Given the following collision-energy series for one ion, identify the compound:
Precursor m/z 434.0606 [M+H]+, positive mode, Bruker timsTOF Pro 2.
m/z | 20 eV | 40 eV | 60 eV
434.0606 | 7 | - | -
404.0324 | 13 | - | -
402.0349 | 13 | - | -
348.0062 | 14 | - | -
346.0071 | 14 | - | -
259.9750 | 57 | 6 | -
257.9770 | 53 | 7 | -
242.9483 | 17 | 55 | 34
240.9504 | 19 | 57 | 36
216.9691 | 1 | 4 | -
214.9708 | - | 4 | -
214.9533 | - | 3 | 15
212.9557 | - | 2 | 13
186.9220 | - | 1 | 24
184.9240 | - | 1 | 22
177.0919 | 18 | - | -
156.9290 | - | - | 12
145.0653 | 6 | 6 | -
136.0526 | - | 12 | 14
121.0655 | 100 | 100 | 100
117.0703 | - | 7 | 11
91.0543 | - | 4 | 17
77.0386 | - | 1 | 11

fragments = 402.0349 C19H17BrNO4+; 346.0071 C16H13BrNO3+; 257.9770 C9H9BrNO3+; 240.9504 C9H6BrO3+; 212.9557 C8H6BrO2+; 184.9240 C6H2BrO2+; 177.0919 C11H13O2+; 156.9290 C5H2BrO+
formula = C20H20BrNO5
smiles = COC(=O)C(C)C(NC(=O)c1cc(Br)c2c(c1)OCCO2)c1ccccc1
